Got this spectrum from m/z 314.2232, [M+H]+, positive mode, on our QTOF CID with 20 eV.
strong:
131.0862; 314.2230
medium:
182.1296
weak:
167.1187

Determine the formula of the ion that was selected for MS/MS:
C19H28N3O+
What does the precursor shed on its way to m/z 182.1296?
C10H12
State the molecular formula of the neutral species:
C19H27N3O
Give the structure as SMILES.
CN1CCC2(CCN(C(=O)NCc3ccc(C4CC4)cc3)C2)C1
